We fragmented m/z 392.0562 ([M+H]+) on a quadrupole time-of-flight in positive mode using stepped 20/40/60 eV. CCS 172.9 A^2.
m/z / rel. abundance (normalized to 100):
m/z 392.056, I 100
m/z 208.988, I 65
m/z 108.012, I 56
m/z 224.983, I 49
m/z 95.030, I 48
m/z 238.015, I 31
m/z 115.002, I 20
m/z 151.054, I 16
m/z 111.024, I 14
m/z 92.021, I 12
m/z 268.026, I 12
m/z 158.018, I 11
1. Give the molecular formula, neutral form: C11H16F3N3O5S2
2. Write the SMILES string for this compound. CN(C)S(=O)(=O)NCCNS(=O)(=O)c1ccccc1OC(F)(F)F
